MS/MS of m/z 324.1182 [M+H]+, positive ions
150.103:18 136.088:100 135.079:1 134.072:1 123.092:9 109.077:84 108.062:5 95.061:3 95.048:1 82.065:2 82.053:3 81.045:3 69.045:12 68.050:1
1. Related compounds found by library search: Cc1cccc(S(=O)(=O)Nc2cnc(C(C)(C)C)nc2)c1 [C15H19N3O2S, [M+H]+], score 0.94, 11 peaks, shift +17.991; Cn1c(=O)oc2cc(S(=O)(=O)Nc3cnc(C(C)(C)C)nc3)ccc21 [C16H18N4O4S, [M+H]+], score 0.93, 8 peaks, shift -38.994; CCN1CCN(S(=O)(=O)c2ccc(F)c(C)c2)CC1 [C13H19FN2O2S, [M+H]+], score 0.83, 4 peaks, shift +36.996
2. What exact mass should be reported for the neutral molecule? 323.1104
3. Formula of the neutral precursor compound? C15H18FN3O2S
4. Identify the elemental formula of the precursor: C15H19FN3O2S+
5. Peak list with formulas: 150.103 C8H12N3+, 81.045 C4H5N2+
6. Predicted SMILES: Cc1cc(F)cc(S(=O)(=O)Nc2cnc(C(C)(C)C)nc2)c1
7. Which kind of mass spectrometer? Bruker timsTOF Pro 2
8. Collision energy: 60 eV
9. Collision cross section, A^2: 179.6
